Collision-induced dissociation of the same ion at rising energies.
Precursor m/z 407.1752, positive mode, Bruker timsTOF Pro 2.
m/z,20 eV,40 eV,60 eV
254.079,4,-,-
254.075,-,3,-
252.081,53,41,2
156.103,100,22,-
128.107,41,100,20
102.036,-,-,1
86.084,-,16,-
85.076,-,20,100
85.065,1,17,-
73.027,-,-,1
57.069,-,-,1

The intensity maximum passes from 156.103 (C8H14NO2+) at low energy to 85.076 (C4H9N2+) at high energy.
Anyone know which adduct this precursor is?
[M+H]+
Main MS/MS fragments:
156.103 C8H14NO2+, 128.107 C7H14NO+, 86.084 C4H10N2+, 85.076 C4H9N2+, 85.065 C5H9O+
Formula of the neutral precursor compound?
C19H26N4O4S
Enter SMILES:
CC(NC(=O)C(C)(C)C)C(=O)N1CCN(S(=O)(=O)c2ccc(C#N)cc2)CC1
Identify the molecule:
N-{1-[4-(4-cyanobenzenesulfonyl)piperazin-1-yl]-1-oxopropan-2-yl}-2,2-dimethylpropanamide
